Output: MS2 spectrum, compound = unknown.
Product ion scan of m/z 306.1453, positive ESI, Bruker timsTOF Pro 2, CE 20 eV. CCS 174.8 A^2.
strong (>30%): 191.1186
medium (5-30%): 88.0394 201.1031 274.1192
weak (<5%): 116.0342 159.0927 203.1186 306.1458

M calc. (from [M+H]+): 306.1453 - 1.0073 = 305.1380 Da
With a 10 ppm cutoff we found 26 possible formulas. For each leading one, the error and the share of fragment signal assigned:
C15H19N3O4 +1.5 ppm, 100%
C12H20FN3O5 -2.2 ppm, 100%
C13H24NO5P -3.9 ppm, 100%
C10H20ClN7O2 +4.3 ppm, 100%
C14H24ClNO4 -4.5 ppm, 100%
Candidate C15H19N3O4 preferred (+1.5 ppm, RDBE 8); candidates such as C12H20FN3O5 achieve the same coverage only with more heteroatom kinds.
Reading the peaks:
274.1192 C14H16N3O3+, loss of methanol (CH4O)
201.1031 C12H13N2O+, loss of C3H7NO3
191.1186 C11H15N2O+, loss of C4H5NO3
116.0342 C4H6NO3+, loss of C11H14N2O
88.0394 C3H6NO2+, loss of C12H14N2O2
Here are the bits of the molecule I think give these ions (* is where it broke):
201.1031 *CCn1ccc2cc(NC(=O)C*)ccc21
191.1186 *Nc1ccc2c(ccn2CCOC)c1
116.0342 *C(=O)CNC(=O)OC
88.0394 *CNC(=O)OC
Annotated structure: methyl N-({[1-(2-methoxyethyl)-1H-indol-5-yl]carbamoyl}methyl)carbamate (C15H19N3O4), COCCn1ccc2cc(NC(=O)CNC(=O)OC)ccc21
